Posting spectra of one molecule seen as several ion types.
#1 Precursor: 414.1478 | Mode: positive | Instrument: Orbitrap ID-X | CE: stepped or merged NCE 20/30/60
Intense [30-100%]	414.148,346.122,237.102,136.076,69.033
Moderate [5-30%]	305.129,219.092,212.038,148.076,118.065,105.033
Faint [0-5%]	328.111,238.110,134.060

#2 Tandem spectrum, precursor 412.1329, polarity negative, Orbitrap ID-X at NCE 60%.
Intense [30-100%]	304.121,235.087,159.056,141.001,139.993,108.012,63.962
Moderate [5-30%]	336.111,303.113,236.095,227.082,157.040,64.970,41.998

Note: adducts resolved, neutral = 413.1405 from 414.1478 as [M+H]+, 413.1402 from 412.1329 as [M-H]-.
1. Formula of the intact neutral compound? C21H23N3O4S
2. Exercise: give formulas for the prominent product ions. from the [M-H]- precursor, 304.121 C19H16N2O2-, 235.087 C15H11N2O-, 159.056 C9H7N2O-, 141.001 C6H5O2S-, 108.012 C2H6NO2S-
3. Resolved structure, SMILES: c1cc(C(=O)Nc2ccc3c(c2)N(C(=O)C2CC2)CC3)ccc1S(=O)(=O)N(C)C
